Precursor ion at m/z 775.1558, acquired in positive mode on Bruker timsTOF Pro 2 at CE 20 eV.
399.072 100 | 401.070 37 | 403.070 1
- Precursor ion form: [2M+Na]+
- Monoisotopic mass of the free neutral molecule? 376.0826
- Give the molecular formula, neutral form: C18H17ClN2O5
- Sum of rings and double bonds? 11
